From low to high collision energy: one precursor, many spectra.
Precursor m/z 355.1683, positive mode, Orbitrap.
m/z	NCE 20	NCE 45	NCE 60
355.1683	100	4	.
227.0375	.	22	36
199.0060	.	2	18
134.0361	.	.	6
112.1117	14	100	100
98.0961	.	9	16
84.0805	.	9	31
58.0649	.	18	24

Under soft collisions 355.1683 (C17H27N2O4S+) leads; under hard collisions 112.1117 (C7H14N+) leads.
1. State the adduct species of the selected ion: [M+H]+
2. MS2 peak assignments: 227.0375 C10H11O4S+; 199.0060 C8H7O4S+; 112.1117 C7H14N+; 98.0961 C6H12N+; 84.0805 C5H10N+; 58.0649 C3H8N+
3. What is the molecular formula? C17H26N2O4S
4. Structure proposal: C(=O)(NCC1CCCN1CC)c1cc(S(=O)(=O)CC)ccc1OC
5. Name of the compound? Sultopride
